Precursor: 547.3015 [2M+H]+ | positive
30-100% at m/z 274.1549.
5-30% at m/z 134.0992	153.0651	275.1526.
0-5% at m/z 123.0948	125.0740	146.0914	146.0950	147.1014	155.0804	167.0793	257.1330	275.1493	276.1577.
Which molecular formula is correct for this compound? C15H19N3O2
How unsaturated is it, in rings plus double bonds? 8
Structure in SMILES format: CN1CCN(C(=O)C2CCC(=O)N2)Cc2ccccc21
Which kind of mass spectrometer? Bruker timsTOF Pro 2
Which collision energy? stepped 20/40/60 eV
Collision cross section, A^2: 218.2
